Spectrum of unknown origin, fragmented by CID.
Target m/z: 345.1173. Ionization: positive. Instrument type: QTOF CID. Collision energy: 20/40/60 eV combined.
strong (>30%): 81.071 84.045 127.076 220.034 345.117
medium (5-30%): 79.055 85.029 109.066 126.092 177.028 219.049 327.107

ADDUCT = [M+H]+
PRECURSOR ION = C14H16F3N4O3+
NEUTRAL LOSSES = H2O (water) to 327.107
FORMULA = C14H15F3N4O3
SMILES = FC(F)(F)COc1cnc(-c2noc(CCC3CCCO3)n2)cn1
NAME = 2-{5-[2-(oxolan-2-yl)ethyl]-1,2,4-oxadiazol-3-yl}-5-(2,2,2-trifluoroethoxy)pyrazine
